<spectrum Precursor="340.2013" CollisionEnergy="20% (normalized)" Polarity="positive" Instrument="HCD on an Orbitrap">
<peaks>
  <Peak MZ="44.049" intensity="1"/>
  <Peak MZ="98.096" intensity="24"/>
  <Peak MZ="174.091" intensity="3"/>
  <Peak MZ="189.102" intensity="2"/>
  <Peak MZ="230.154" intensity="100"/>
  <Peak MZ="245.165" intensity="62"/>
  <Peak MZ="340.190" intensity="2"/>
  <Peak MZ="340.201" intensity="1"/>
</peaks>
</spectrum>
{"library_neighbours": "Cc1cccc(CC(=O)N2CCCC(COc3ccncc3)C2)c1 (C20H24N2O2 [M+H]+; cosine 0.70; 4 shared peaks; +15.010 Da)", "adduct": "[M+H]+", "formula": "C20H25N3O2", "smiles": "c1(OCC2CCCN(C(=O)Cc3ccc(C)cc3)C2)ncc(C)cn1"}
